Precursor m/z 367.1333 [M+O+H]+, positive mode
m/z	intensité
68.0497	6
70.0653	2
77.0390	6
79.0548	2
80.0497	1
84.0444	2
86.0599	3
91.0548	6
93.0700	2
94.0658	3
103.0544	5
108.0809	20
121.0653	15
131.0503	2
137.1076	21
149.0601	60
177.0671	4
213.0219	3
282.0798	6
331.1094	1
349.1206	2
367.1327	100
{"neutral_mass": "350.1300", "candidate_formulas": "C17H22N2O4S (+3.1 ppm), C15H25ClFN2O2P (-4.3 ppm), C10H17ClF2N10 (+4.8 ppm), C10H25ClFN4O4P (+7.2 ppm), C16H25F2O2PS (+8.6 ppm); 80 CHNOPSFCl formulas within 10 ppm", "formula": "C17H22N2O4S", "diagnostic_ions": "77.0390 = phenyl", "groups": "carboxylic acid, tertiary amine, sulfonamide, benzene ring, pyrrolidine", "smiles": "Cc1cc(C(=O)O)cc(S(=O)(=O)N2CCC(N3CC=CC3)C2)c1C", "name": "3-{[3-(2,5-dihydro-1H-pyrrol-1-yl)pyrrolidin-1-yl]sulfonyl}-4,5-dimethylbenzoic acid", "instrument": "Bruker timsTOF Pro 2", "collision_energy": "20/40/60 eV combined", "ccs": "182.8"}
